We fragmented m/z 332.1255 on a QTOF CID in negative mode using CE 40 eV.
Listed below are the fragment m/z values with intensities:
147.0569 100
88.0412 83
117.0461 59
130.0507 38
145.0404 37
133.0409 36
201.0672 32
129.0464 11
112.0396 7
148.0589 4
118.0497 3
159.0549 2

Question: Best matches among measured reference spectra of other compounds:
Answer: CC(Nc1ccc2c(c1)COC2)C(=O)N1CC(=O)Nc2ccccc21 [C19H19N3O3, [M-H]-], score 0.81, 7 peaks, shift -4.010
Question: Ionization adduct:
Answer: [M-H]-
Question: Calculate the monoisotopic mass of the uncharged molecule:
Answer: 333.1325
Question: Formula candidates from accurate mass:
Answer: C16H19N3O5 (+0.9 ppm), C17H15N7O (-3.1 ppm), C11H20ClF4N5 (-4.7 ppm); 55 CHNOPSFCl formulas within 10 ppm
Question: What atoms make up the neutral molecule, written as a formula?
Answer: C16H19N3O5
Question: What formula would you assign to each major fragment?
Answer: 147.0569 C8H7N2O-; 145.0404 C8H5N2O-; 130.0507 C5H8NO3-; 117.0461 C7H5N2-; 88.0412 C3H6NO2-
Question: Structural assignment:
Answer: C1C(=O)Nc2ccccc2N1C(=O)C(C)OC(=O)C(C)NC(C)=O
